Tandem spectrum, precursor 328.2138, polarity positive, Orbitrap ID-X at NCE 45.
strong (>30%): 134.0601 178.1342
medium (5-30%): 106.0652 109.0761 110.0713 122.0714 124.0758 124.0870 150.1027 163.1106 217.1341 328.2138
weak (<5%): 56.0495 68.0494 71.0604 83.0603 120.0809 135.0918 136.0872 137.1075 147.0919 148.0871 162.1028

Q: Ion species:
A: [M+H]+
Q: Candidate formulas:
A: C15H26FN5O2 (-1.6 ppm), C18H25N5O (+1.9 ppm), C18H33NS2 (+3.3 ppm), C10H29N7O3S (+3.9 ppm); 8 CHNOPSFCl formulas within 5 ppm
Q: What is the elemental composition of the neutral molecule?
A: C18H25N5O
Q: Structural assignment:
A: CCc1cncc(C(=O)NC2CCCN(c3cc(C)nn3C)C2)c1
